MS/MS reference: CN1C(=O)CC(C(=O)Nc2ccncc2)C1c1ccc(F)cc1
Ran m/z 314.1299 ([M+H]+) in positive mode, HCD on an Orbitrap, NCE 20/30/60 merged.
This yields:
95.0602 = 43 | 96.0442 = 28 | 121.0395 = 34 | 135.0604 = 11
138.0713 = 22 | 149.0709 = 45 | 177.0659 = 100 | 314.1300 = 21
